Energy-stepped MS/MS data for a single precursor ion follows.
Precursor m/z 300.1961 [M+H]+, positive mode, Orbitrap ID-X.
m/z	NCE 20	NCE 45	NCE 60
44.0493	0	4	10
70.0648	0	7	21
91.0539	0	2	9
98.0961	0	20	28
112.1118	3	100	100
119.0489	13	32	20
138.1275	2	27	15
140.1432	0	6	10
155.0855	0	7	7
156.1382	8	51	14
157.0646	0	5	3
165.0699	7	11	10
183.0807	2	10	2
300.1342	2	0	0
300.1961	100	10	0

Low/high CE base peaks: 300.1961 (C19H26NO2+) / 112.1118 (C7H14N+).
Formula: C19H25NO2
Smiles: C1CC(C)CCN1CC(O)COc1ccc2ccccc2c1
